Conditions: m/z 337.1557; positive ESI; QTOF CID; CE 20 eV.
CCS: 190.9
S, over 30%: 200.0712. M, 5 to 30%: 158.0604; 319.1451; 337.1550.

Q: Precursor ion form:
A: [M+H]+
Q: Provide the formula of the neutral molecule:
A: C20H20N2O3
Q: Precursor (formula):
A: C20H21N2O3+
Q: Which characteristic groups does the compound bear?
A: amide; methoxy; benzene ring
Q: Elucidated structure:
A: COCc1ccc(NC(=O)CCc2ncc(-c3ccccc3)o2)cc1
Q: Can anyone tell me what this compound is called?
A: N-[4-(methoxymethyl)phenyl]-3-(5-phenyl-1,3-oxazol-2-yl)propanamide
